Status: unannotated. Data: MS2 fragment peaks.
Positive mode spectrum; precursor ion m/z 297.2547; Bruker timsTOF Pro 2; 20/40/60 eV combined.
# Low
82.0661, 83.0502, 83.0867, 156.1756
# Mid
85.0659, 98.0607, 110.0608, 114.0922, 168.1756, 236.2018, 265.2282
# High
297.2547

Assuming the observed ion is [M+H]+, M is 297.2547 - 1.0073 = 296.2474 Da.
Mass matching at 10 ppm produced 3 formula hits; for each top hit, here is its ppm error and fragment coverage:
C17H32N2O2 +3.5 ppm, 100%
C12H30F2N6 -8.7 ppm, 3%
C10H29FN8O +8.7 ppm, 35%
The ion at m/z 168.1756 discriminates the candidates: C17H32N2O2 gives C11H22N+, while C10H29FN8O offers no subformula.
Most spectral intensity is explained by C17H32N2O2; it sits at +3.5 ppm with RDBE 3.
MS2 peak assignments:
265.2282 C16H29N2O+, loss of methanol (CH4O)
236.2018 C15H26NO+, loss of C2H7NO
168.1756 C11H22N+, loss of C6H11NO2
156.1756 C10H22N+, loss of C7H11NO2
114.0922 C6H12NO+, loss of C11H21NO
110.0608 C6H8NO+, loss of C11H25NO
98.0607 C5H8NO+, loss of C12H25NO
85.0659 C5H9O+, loss of C12H24N2O
82.0661 C5H8N+, loss of C12H25NO2
Substructures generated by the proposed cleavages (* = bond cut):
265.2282 *C1(C(=O)NC(C)CCC2CCCCC2)CCNCC1
156.1756 *NC(C)CCC1CCCCC1
114.0922 *C1(OC)CCNCC1
110.0608 *C(=O)C1(*)CCNCC1
Formula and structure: C17H32N2O2; COC1(C(=O)NC(C)CCC2CCCCC2)CCNCC1
